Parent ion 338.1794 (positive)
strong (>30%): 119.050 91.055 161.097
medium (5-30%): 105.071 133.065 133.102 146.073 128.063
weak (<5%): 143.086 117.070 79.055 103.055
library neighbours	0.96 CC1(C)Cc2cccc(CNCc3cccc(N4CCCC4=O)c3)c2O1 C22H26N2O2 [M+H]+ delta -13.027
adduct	[M+H]+
neutral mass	337.1712
formula	C18H27NO3S
fragments	161.097 C11H13O+, 146.073 C10H10O+, 133.102 C10H13+, 133.065 C9H9O+, 128.063 C10H8+, 119.050 C8H7O+, 105.071 C8H9+, 91.055 C7H7+
diagnostic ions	91.055 = benzyl/tropylium
groups	sulfone; tertiary amine; benzene ring; piperidine
smiles	c12c(CN3CCC(S(=O)(=O)CC)CC3)cccc1CC(C)(C)O2
instrument	Bruker timsTOF Pro 2
collision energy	60 eV
ccs	177.9
